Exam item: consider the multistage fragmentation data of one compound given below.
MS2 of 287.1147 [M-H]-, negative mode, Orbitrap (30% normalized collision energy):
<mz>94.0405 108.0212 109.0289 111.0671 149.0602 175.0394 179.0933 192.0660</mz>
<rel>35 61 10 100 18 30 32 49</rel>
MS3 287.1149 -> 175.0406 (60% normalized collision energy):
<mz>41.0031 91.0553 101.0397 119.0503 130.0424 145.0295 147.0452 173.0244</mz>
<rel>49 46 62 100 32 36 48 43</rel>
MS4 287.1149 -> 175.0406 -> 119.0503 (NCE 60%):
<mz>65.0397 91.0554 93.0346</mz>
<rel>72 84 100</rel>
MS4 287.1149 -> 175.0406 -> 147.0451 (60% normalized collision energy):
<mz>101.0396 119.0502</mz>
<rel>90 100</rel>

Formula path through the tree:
C14H15N4O3- -(C4H8N4)-> C10H7O3- -(C2O2)-> C8H7O-
C14H15N4O3- -(C4H8N4)-> C10H7O3- -(CO)-> C9H7O2-
FORMULA	C14H16N4O3
SMILES	CC(NC(=O)C1Oc2ccccc2OC1C)c1ncn[nH]1
